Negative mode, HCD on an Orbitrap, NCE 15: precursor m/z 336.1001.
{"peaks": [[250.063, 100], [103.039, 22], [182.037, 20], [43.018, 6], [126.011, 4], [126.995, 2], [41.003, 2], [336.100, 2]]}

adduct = [M-H]-
candidate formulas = C21H14F3N (-1.4 ppm), C17H20ClNO4 (-2.1 ppm), C8H19ClF3N7S (+3.1 ppm), C11H23F3NO3PS (-4.3 ppm); 33 CHNOPSFCl formulas within 5 ppm
formula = C17H20ClNO4
precursor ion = C17H19ClNO4-
fragments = 250.063 C13H13ClNO2-; 43.018 C2H3O-
smiles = CC(C)(Oc1ccc(Cl)cc1)C(=O)NCCC(O)c1ccco1
